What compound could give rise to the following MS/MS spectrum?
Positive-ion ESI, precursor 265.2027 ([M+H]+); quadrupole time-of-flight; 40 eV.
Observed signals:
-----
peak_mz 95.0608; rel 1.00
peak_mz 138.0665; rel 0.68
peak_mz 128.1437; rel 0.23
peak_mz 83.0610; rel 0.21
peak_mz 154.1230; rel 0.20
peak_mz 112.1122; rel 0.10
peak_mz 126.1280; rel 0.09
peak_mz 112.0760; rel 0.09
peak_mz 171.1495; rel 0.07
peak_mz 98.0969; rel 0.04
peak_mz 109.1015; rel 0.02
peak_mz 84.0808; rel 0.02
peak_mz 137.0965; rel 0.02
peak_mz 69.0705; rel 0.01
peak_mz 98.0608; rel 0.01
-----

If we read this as [M+H]+, the neutral should be 265.2027 - 1.0073 = 264.1954 Da.
Formula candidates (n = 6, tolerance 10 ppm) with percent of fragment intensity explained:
C14H24N4O +1.6 ppm, 92%
C11H25FN4O2 -2.8 ppm, 20%
C12H29N2O2P -4.7 ppm, 20%
C13H29ClN2O -5.4 ppm, 8%
C7H21FN10 +7.4 ppm, 5%
The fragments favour C14H24N4O (+1.6 ppm; RDBE 5).
Fragment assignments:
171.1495 C9H19N2O+, loss of C5H6N2
154.1230 C9H16NO+, loss of C5H9N3
138.0665 C6H8N3O+, loss of C8H17N
128.1437 C8H18N+, loss of C6H7N3O
126.1280 C8H16N+, loss of C6H9N3O
112.1122 C7H14N+, loss of C7H11N3O
112.0760 C6H10NO+, loss of C8H15N3
95.0608 C5H7N2+, loss of C9H18N2O
83.0610 C4H7N2+, loss of C10H18N2O
Structural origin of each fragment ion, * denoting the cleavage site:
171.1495 *NC(=O)N1CCC(C(C)C)CC1
154.1230 *C(=O)N1CCC(C(C)C)CC1
138.0665 *C(=O)NCc1c[nH]nc1C
128.1437 *N1CCC(C(C)C)CC1
The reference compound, Cc1n[nH]cc1CNC(=O)N1CCC(C(C)C)CC1, has the formula C14H24N4O.
